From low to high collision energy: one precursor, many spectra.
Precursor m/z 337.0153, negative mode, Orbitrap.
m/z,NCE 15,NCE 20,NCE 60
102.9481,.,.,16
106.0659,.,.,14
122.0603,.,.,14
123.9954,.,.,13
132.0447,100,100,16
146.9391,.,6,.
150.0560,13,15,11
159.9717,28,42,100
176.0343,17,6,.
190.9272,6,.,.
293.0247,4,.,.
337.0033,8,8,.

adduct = [M-H]-
fragments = 159.9717 C6H4Cl2N-; 150.0560 C8H8NO2-; 123.9954 C6H3ClN-; 122.0603 C7H8NO-; 106.0659 C7H8N-
formula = C15H12Cl2N2O3
smiles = C(=O)(Nc1ccc(CC(=O)O)cc1)Nc1ccc(Cl)cc1Cl
